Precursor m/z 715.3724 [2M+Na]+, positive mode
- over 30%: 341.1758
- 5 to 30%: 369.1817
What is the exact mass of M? 346.1917. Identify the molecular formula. C17H23FN6O. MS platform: Bruker timsTOF Pro 2. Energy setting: 40 eV. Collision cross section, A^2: 276.6.
